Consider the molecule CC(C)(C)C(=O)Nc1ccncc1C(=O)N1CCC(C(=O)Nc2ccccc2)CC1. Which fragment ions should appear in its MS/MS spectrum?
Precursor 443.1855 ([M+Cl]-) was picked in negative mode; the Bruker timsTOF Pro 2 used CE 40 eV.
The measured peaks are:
+++ [30-100%]: 203.119 [C12H15N2O-]	288.172 [C16H22N3O2-]	407.209 [C23H27N4O3-]
++ [5-30%]: 101.061	110.061 [C6H8NO-]	202.099 [C11H12N3O-]	220.109 [C11H14N3O2-]
+ [0-5%]: 92.049 [C6H6N-]	118.039 [C6H4N3-]	177.106	220.101	296.139 [C17H18N3O2-]
Collision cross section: 209.7
